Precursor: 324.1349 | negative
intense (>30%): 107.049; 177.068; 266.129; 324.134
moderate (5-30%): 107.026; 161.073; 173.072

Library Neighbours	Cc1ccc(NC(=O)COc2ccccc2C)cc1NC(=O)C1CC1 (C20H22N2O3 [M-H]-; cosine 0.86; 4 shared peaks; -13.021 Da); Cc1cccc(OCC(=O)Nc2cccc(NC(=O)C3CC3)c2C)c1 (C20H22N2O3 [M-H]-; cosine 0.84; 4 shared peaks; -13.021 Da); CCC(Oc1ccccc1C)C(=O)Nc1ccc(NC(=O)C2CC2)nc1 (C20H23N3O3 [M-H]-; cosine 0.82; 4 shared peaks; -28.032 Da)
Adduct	[M-H]-
Neutral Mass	325.1426
Formula	C18H19N3O3
Fragments	266.129 C16H16N3O-, 161.073 C9H9N2O-, 107.049 C7H7O-
Smiles	C(=O)(COc1ccc(C)cc1)Nc1ccc(NC(=O)C2CC2)nc1
Instrument	Bruker timsTOF Pro 2
Collision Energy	stepped 20/40/60 eV
Ccs	191.0
